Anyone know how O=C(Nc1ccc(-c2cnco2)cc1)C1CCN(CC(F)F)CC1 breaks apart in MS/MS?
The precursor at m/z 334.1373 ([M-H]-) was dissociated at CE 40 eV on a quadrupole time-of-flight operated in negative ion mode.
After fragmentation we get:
Mz = np.array([130.0528, 157.0411, 159.0568, 294.1299, 305.1358, 314.1323, 334.1384])
ab = np.array([3, 100, 49, 2, 18, 9, 25])
assignment = ["C8H6N2-", "C9H5N2O-", "C9H7N2O-", "", "C16H17F2N3O-", "C17H17FN3O2-", "C17H18F2N3O2-"]
